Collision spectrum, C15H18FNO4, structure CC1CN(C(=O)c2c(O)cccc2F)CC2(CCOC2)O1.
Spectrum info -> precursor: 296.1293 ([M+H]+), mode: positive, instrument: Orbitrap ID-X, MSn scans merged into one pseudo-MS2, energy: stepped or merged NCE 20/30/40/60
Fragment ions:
strong (>30%): 83.0490 [C5H7O+] 139.0190 [C7H4FO2+] 158.1175 [C8H16NO2+]
medium (5-30%): 55.0542 [C4H7+] 57.0135 70.0651 [C4H8N+] 83.0291 [C5H4F+] 88.0756 [C4H10NO+] 296.1292 [C15H19FNO4+]
